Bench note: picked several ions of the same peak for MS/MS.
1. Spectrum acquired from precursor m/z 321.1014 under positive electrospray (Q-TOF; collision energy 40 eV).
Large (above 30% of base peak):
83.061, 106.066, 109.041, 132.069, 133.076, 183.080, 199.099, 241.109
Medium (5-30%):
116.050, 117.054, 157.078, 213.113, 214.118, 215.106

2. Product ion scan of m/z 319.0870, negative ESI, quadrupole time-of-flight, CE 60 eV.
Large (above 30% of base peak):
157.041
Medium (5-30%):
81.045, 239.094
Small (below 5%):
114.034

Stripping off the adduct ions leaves 320.0941 from 321.1014 as [M+H]+; 320.0943 from 319.0870 as [M-H]-.
Q: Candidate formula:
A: C14H16N4O3S
Q: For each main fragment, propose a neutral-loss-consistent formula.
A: from the [M-H]- precursor, 239.094 C13H11N4O-, 157.041 C9H5N2O-, 81.045 C4H5N2-
Q: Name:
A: N-(1-methanesulfonyl-2,3-dihydro-1H-indol-4-yl)-1-methyl-1H-pyrazole-5-carboxamide
Q: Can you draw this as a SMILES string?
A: Cn1nccc1C(=O)Nc1cccc2c1CCN2S(C)(=O)=O
